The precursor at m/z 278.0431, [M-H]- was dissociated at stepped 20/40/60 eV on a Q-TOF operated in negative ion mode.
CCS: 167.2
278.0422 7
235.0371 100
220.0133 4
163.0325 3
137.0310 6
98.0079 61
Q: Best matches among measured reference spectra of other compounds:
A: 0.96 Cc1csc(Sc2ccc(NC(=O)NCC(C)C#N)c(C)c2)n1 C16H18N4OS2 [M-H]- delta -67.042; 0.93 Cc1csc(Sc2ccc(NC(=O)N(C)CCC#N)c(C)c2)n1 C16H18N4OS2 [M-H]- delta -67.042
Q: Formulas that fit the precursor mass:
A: C12H13N3OS2 (+1.3 ppm), C6H11Cl2N9 (-3.8 ppm), C9H11F6NS (-4.5 ppm), C11H9F4NO3 (-5.3 ppm), C12H7F6N (+7.6 ppm); 46 CHNOPSFCl formulas within 10 ppm
Q: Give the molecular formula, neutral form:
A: C12H13N3OS2
Q: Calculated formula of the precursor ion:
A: C12H12N3OS2-
Q: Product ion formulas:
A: 235.0371 C11H11N2S2-, 137.0310 C7H7NS-, 98.0079 C4H4NS-
Q: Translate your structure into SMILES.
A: c1sc(Sc2ccc(NC(N)=O)c(C)c2)nc1C
